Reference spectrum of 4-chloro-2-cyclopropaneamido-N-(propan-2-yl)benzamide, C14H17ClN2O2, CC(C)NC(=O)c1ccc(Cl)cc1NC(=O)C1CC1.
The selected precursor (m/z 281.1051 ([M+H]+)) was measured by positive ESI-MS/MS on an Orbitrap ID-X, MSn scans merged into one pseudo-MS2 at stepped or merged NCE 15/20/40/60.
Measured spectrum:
222.0318:999, 69.0334:484, 60.0806:316, 179.9847:171, 154.0053:147, 123.9948:132, 41.0386:89, 126.0104:57, 194.0368:53, 176.0263:53, 204.0212:53, 141.0573:46
